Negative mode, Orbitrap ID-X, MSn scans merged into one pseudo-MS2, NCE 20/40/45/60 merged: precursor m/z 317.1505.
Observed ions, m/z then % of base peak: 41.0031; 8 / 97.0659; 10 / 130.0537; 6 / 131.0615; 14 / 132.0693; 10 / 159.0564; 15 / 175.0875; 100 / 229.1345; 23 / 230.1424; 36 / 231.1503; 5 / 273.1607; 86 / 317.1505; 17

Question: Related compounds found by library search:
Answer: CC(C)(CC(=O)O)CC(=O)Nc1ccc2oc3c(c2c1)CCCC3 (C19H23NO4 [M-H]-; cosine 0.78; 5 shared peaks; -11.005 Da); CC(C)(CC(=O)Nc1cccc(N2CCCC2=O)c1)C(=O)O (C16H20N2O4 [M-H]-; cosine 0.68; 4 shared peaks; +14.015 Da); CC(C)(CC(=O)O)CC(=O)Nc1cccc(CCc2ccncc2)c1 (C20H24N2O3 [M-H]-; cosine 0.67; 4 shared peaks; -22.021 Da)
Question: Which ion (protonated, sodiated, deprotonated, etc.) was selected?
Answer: [M-H]-
Question: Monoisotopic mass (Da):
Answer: 318.1580
Question: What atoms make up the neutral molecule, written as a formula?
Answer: C17H22N2O4
Question: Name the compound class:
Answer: Organoheterocyclic compounds / Indoles and derivatives
Question: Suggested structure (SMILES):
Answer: CC(=O)N1CCc2cc(NC(=O)CC(C)(C)CC(=O)O)ccc21
